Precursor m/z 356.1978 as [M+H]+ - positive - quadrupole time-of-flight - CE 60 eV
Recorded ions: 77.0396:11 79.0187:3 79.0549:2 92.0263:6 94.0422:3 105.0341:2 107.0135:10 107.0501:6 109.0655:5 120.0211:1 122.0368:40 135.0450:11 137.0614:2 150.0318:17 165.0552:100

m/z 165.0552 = C9H9O3+
List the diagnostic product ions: 135.0450 = methylenedioxybenzyl or methoxybenzoyl, 77.0396 = phenyl
Suggest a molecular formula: C20H25N3O3
Substructure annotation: amide, methoxy, secondary amine, benzene ring, pyridine, piperidine
Which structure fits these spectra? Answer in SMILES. C(NC1CCN(C(=O)c2ccc(OC)cc2OC)CC1)c1ccccn1
